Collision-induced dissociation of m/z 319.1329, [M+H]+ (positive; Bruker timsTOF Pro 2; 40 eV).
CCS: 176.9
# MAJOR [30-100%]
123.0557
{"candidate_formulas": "C16H19ClN4O (+2.8 ppm), C16H27ClS2 (+4.3 ppm), C9H13F3N10 (-6.4 ppm), C13H19FN2O6 (+9.1 ppm); 55 CHNOPSFCl formulas within 10 ppm", "formula": "C16H19ClN4O", "precursor_ion": "C16H20ClN4O+", "groups": "amide, aniline nitrogen, benzene ring, piperazine, pyrazole, aryl chloride", "smiles": "Cc1c(C(=O)N2CCN(c3ccccc3Cl)CC2)cnn1C"}
